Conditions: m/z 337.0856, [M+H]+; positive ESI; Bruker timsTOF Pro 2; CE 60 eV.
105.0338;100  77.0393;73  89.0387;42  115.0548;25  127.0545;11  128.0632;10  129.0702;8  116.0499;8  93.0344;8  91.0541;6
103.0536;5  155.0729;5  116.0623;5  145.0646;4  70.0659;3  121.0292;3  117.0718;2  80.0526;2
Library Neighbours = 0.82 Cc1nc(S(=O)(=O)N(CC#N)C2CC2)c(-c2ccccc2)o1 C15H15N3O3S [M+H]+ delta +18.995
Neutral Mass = 336.0780
Formula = C15H16N2O5S
Rdbe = 9
Smiles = C=CCN(CC(=O)O)S(=O)(=O)c1nc(C)oc1-c1ccccc1
